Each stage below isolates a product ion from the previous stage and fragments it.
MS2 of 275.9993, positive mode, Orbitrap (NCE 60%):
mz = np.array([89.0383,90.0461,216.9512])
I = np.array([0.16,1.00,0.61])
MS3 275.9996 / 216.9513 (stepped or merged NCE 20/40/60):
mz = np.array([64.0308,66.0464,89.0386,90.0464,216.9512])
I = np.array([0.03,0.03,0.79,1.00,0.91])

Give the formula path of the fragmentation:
C8H11IN3+, minus CH5N3 gives C7H6I+
Adduct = [M+H]+
Formula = C8H10IN3
Class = Benzenoids > Benzene and substituted derivatives > Halobenzenes
Smiles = NC(N)=NCc1cccc(I)c1
Name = Iobenguane
